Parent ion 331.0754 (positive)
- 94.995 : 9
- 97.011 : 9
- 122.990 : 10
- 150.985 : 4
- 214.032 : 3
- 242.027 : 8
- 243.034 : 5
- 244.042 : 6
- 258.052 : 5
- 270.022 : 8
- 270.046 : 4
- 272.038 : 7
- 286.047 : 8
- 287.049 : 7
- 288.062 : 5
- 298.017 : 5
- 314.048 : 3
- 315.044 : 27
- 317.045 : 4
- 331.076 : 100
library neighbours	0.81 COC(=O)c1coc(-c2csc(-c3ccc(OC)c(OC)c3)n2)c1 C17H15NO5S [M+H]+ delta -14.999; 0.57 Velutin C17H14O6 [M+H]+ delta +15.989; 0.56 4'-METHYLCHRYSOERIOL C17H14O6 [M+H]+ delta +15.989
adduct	[M+H]+
formula	C16H14N2O4S
smiles	COc1ccc(-c2nc(-c3cc(C(N)=O)co3)cs2)cc1OC
instrument	Bruker timsTOF Pro 2
collision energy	stepped 20/40/60 eV
ccs	180.5
